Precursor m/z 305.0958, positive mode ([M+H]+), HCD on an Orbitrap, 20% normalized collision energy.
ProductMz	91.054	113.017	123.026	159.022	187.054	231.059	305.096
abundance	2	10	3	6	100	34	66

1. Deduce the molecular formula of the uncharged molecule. C15H16N2O3S
2. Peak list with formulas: 231.059 C12H11N2OS+, 187.054 C7H11N2O2S+, 159.022 C5H7N2O2S+, 113.017 C4H5N2S+
3. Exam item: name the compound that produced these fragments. ethyl 2-[2-(2-phenylacetamido)-1,3-thiazol-4-yl]acetate
4. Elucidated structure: CCOC(=O)Cc1csc(NC(=O)Cc2ccccc2)n1
